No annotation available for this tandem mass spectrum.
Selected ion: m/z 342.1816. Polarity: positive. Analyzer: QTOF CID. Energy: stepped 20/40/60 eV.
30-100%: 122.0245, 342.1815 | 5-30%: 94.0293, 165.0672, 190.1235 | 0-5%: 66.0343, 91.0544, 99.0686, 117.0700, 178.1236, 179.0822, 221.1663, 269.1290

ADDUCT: [M+H]+
FORMULA: C19H23N3O3
SMILES: c1ccc(C2C(CN(C)C(=O)c3ccc(O)nc3)OCCN2C)cc1
